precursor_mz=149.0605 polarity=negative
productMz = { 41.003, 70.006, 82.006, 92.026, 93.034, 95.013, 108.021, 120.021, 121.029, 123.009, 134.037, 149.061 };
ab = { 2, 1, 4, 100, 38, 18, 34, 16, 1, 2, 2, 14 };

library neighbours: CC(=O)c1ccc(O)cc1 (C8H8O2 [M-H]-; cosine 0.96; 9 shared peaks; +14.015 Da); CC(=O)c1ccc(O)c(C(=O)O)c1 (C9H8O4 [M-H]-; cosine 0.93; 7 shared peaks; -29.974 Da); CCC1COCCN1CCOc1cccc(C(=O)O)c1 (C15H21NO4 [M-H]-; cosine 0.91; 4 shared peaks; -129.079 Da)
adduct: [M-H]-
formula: C9H10O2
groups: ketone; phenol; benzene ring
smiles: CCC(=O)c1ccc(O)cc1
name: 4'-Hydroxypropiophenone
instrument: Orbitrap ID-X
collision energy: 45% (normalized)
